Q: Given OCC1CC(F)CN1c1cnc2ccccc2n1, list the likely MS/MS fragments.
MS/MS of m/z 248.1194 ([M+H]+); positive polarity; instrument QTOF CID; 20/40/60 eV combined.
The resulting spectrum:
102.0347;20, 129.0457;24, 130.0441;5, 184.0879;7, 210.1037;25, 230.1099;30, 248.1200;100
Ion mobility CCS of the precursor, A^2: 151.1
